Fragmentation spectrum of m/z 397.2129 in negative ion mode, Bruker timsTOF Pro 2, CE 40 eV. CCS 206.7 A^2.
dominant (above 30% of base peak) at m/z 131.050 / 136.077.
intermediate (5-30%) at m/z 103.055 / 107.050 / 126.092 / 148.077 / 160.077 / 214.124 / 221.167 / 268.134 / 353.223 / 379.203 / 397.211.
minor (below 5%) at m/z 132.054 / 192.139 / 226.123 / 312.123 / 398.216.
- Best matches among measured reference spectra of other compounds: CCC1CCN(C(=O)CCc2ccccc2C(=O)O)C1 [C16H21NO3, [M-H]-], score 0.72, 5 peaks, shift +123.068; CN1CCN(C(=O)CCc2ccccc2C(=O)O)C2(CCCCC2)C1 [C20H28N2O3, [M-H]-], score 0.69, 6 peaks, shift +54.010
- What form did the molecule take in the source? [M-H]-
- Neutral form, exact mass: 398.2206
- What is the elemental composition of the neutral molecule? C23H30N2O4
- Major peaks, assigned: 221.167 C13H21N2O-; 148.077 C9H10NO-; 136.077 C8H10NO-; 131.050 C9H7O-; 103.055 C8H7-
- Detected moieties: carboxylic acid, amide, benzene ring, piperidine
- What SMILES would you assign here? O=C(O)c1ccccc1CCC(=O)N1CCC2(CC1)CC2C(=O)N1CCCCC1
